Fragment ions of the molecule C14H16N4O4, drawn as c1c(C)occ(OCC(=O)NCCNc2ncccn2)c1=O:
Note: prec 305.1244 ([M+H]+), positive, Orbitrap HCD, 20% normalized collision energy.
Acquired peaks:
Peak m/z	I	assignment
122.071	6.1	C6H8N3+
139.039	15.3	C7H7O3+
161.082	24.8	C8H9N4+
167.034	81.5	C8H7O4+
210.076	10.7	C10H12NO4+
287.114	100.0	C14H15N4O3+
305.124	20.7	C14H17N4O4+
